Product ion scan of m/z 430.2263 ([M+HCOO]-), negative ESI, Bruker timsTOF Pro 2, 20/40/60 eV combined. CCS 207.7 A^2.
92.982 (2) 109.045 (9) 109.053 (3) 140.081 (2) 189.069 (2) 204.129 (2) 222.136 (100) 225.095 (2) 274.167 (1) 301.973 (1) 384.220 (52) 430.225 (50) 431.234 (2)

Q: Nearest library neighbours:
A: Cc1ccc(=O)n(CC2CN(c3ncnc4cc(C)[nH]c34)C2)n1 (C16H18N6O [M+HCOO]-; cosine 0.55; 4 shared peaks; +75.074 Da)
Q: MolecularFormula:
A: C21H28FN5O
Q: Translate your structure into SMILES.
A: C(=O)(NC1CCCN(c2cnn(C)c2)C1)NC1(Cc2cccc(F)c2)CCC1
